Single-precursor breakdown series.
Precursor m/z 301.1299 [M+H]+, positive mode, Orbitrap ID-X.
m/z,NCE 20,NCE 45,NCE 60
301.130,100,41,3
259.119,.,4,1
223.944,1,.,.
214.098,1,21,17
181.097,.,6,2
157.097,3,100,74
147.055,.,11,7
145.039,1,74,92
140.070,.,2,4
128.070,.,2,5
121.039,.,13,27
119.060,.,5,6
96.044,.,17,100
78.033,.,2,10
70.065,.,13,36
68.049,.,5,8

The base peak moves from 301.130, C15H17N4O3+, at the lowest energy to 96.044, C5H6NO+, at the highest.
fragments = 214.098 C12H12N3O+, 157.097 C7H13N2O2+, 147.055 C8H7N2O+, 145.039 C8H5N2O+, 121.039 C6H5N2O+, 96.044 C5H6NO+, 70.065 C4H8N+
formula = C15H16N4O3
smiles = O=C1OCCN1C1CCN(c2cc(=O)n3ccccc3n2)C1
